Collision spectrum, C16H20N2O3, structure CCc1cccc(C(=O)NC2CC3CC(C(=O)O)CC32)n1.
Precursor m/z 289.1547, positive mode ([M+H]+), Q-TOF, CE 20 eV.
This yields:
93.0709 30
106.0658 7
121.0654 6
133.0767 4
134.0608 15
139.0761 5
151.0874 97
243.1503 14
271.1452 22
289.1552 100
